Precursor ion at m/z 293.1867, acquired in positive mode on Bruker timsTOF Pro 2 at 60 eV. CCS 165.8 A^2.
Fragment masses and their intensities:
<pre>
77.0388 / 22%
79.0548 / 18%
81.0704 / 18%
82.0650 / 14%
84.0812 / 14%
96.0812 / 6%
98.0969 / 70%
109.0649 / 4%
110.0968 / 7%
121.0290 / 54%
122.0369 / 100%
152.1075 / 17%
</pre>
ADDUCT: [M+H]+
NEUTRAL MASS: 292.1787
FORMULA: C16H24N2O3
RDBE: 6
SMILES: COc1ccccc1OCCC(=O)N1CCCCC1CN
